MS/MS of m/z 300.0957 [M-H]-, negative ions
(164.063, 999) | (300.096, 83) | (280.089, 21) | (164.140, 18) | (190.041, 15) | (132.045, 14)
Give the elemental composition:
C16H13F2N3O
Structure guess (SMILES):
O=C(Cc1ccccc1F)NCc1nc2cc(F)ccc2[nH]1
Identity:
N-[(5-fluoro-1H-1,3-benzodiazol-2-yl)methyl]-2-(2-fluorophenyl)acetamide
Instrument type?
Bruker timsTOF Pro 2
Energy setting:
20 eV
CCS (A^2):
171.3
